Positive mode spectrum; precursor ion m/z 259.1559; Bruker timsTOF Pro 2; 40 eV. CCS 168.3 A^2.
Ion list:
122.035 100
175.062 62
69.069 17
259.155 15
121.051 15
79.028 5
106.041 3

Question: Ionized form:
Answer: [M+H]+
Question: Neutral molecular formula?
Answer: C14H18N4O
Question: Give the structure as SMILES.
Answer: CC(C)(C)C1CC(c2nc(-c3ccncn3)no2)C1
Question: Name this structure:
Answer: 4-[5-(3-tert-butylcyclobutyl)-1,2,4-oxadiazol-3-yl]pyrimidine
